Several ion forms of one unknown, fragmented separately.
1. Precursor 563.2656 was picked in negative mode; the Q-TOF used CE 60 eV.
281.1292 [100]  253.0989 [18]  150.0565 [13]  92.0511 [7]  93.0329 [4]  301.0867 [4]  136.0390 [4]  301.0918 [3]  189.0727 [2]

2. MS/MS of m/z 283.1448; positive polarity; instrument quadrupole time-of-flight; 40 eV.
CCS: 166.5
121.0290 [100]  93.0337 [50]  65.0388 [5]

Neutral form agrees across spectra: 282.1364 from 563.2656 as [2M-H]-, 282.1375 from 283.1448 as [M+H]+.
Neutral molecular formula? C17H18N2O2. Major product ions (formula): from the [M+H]+ precursor, 121.0290 C7H5O2+; 93.0337 C6H5O+; 65.0388 C5H5+. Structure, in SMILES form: O=C(c1cccc(O)c1)N1CCC(Nc2ccccc2)C1.
